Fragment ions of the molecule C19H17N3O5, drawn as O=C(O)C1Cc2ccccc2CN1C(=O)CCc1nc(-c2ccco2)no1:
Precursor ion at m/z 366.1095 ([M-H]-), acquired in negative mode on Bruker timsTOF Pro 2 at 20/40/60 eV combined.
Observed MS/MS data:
m/z 98.0238 5 (C4H4NO2-), 105.0699 4 (C8H9-), 130.0654 4 (C9H8N-), 148.0272 4, 163.0514 3 (C8H7N2O2-), 174.0921 6 (C11H12NO-), 176.0719 100 (C10H10NO2-), 187.0873 2, 189.0309 6 (C9H5N2O3-), 211.0875 3, 322.1197 29 (C18H16N3O3-), 366.1085 38 (C19H16N3O5-).
